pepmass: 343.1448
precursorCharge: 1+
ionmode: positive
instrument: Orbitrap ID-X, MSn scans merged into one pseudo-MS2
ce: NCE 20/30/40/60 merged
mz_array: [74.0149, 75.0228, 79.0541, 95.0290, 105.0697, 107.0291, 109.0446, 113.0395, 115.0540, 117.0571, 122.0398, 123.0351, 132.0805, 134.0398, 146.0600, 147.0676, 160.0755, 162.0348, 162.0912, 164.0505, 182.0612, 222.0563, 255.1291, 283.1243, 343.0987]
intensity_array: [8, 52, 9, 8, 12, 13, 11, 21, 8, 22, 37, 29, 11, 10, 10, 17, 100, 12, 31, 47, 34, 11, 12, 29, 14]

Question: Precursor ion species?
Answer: [M+NH4]+
Question: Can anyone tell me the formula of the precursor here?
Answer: C14H23N4O4S+
Question: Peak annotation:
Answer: 134.0398 C5H10O2S+; 123.0351 C3H9NO2S+; 79.0541 C6H7+
Question: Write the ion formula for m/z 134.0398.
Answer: C5H10O2S+
Question: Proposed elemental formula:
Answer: C14H19N3O4S
Question: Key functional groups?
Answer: sulfonamide; piperidine; furan
Question: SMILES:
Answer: CCc1nnc(-c2ccc(S(=O)(=O)N3CCCC(C)C3)o2)o1
Question: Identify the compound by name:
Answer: 1-{[5-(5-ETHYL-1,3,4-OXADIAZOL-2-YL)FURAN-2-YL]SULFONYL}-3-METHYLPIPERIDINE
